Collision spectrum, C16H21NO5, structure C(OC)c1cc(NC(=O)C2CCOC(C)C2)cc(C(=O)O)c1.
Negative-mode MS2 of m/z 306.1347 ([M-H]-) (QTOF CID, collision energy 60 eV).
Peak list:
* 91.0420 4
* 98.0619 55 "C5H8NO-"
* 103.0424 15 "C7H5N-"
* 104.0504 11 "C7H6N-"
* 105.0587 59 "C7H7N-"
* 106.0667 100 "C7H8N-"
* 112.0759 41 "C6H10NO-"
* 120.0449 13 "C7H6NO-"
* 124.0772 3 "C7H10NO-"
* 131.0377 3 "C8H5NO-"
* 136.0769 77 "C8H10NO-"
* 142.0873 96 "C7H12NO2-"
* 160.0773 3 "C10H10NO-"
* 165.0937 4
* 166.0870 8 "C9H12NO2-"
* 170.0602 3
* 172.0797 3 "C11H10NO-"
* 190.0861 3
CCS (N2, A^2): 182.8
